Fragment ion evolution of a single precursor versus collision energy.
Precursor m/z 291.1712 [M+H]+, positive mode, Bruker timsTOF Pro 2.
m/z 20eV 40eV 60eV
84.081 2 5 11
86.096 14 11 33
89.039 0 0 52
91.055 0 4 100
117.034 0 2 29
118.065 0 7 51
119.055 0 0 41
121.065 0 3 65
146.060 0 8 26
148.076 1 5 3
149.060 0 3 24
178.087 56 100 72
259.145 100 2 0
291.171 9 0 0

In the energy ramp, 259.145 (C15H19N2O2+) starts as the base peak and 91.055 (C7H7+) ends as it.
{"formula": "C16H22N2O3", "smiles": "COC(=O)c1ccc(C)c(NCC(=O)N2CCCCC2)c1", "name": "methyl 4-methyl-3-{[2-oxo-2-(piperidin-1-yl)ethyl]amino}benzoate"}
